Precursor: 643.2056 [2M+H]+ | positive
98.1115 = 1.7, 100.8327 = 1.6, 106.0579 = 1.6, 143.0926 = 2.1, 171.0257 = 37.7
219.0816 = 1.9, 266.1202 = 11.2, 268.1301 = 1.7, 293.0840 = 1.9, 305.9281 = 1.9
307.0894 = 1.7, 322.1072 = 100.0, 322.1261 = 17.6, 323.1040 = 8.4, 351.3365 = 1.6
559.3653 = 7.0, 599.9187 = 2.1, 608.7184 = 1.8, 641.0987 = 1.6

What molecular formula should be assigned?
C14H15F4NO3
Identify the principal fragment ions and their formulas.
171.0257 C8H5F2O2+
Compute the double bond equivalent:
6
Annotation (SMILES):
COc1cc(F)c(C(=O)N2CCC(O)(C(F)F)CC2)c(F)c1
Which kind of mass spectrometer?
Bruker timsTOF Pro 2
Which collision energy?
20/40/60 eV combined
CCS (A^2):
230.4
